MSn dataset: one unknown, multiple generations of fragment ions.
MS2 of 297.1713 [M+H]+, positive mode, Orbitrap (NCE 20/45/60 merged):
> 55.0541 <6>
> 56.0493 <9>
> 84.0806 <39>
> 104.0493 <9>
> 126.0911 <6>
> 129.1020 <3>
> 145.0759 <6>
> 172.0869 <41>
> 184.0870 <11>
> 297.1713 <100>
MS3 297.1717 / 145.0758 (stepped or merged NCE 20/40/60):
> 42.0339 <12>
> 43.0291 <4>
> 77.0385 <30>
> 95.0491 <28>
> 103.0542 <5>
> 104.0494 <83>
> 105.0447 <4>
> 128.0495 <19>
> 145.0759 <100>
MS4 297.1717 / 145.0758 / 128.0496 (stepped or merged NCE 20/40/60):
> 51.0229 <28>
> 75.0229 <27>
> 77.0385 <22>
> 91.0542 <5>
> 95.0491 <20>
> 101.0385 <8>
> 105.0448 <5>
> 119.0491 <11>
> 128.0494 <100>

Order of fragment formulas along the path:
C17H21N4O+, minus C8H12N2O gives C9H9N2+, minus H3N gives C9H6N+
Q: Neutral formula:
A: C17H20N4O
Q: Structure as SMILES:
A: n1cnc(-c2ccccc2)cc1NC1CCN(C(C)=O)CC1
